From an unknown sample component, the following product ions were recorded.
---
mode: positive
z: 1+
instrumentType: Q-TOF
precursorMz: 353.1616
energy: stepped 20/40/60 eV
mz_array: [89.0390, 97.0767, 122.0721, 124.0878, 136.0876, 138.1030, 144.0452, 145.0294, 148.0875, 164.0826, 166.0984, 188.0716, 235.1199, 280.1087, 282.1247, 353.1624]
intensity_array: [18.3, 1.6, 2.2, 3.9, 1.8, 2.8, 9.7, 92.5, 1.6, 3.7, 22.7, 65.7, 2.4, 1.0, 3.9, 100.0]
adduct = [M+H]+
formula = C19H20N4O3
smiles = CN(C)c1nccc(C2CN(C(=O)c3cc4ccccc4o3)CCO2)n1
name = 4-[4-(1-benzofuran-2-carbonyl)morpholin-2-yl]-N,N-dimethylpyrimidin-2-amine
